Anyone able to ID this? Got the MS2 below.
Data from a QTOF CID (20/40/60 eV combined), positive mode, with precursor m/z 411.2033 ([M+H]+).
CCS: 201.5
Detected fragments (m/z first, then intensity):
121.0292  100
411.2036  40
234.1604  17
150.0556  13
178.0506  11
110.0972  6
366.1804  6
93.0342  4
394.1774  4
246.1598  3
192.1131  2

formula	C22H26N4O4
smiles	C1(Cc2noc(C34CCCC3CN(C(=O)c3ccccc3OCC(N)=O)C4)n2)CC1
